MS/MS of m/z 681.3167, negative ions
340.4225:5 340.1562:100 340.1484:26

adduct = [2M-H]-
formula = C20H23NO4
fragments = 340.1562 C20H22NO4-
instrument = Bruker timsTOF Pro 2
collision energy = 40 eV
ccs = 270.4
